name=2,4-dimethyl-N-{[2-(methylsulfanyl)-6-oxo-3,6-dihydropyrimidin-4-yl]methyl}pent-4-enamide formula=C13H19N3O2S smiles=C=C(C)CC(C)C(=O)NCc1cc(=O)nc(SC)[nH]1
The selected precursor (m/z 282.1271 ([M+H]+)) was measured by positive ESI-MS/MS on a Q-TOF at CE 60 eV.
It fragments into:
# m/z (Th),Rel. Int.,label
74.0065,1.00,
82.0298,0.79,C4H4NO+
127.0331,0.78,C5H7N2S+
83.0862,0.68,C6H11+
140.0047,0.62,C5H4N2OS+
94.0530,0.29,
143.0275,0.25,C5H7N2OS+
91.0327,0.25,
155.0276,0.19,C6H7N2OS+
94.0659,0.18,C6H8N+
77.0391,0.18,C6H5+
113.0168,0.17,C4H5N2S+
124.0526,0.15,
96.0566,0.11,C4H6N3+
108.0812,0.10,C7H10N+
91.0546,0.10,C7H7+
